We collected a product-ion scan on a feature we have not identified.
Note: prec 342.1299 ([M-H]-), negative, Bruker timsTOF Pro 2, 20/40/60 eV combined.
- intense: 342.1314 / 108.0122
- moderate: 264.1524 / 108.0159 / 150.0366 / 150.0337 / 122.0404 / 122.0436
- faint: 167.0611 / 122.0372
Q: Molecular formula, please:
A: C15H22FN3O3S
Q: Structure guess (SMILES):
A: CN(C1CCN(C(=O)NCc2ccc(F)cc2)CC1)S(C)(=O)=O
